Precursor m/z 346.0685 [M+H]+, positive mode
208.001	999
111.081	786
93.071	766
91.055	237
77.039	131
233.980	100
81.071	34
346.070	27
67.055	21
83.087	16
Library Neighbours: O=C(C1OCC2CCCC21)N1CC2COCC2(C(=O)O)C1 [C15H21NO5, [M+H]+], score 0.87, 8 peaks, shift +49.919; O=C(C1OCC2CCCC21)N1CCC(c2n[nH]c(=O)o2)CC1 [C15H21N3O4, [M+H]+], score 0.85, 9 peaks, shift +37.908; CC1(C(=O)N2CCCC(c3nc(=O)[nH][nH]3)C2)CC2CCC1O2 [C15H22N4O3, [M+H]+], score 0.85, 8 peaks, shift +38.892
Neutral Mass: 345.0606
Candidate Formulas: C12H18ClF2NO4S (-0.3 ppm), C10H14F3N3O5S (+1.7 ppm), C16H15N3O2S2 (+1.9 ppm), C13H11N7O3S (-9.2 ppm), C15H14ClF2NO4 (+9.5 ppm); 102 CHNOPSFCl formulas within 10 ppm
Formula: C16H15N3O2S2
Fragments: 208.001 C8H6N3S2+; 111.081 C7H11O+; 93.071 C7H9+; 91.055 C7H7+; 77.039 C6H5+
Smiles: O=C(Nc1nc2ccc3scnc3c2s1)C1OCC2CCCC21
Instrument: Bruker timsTOF Pro 2
Collision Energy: 40 eV
Ccs: 180.5
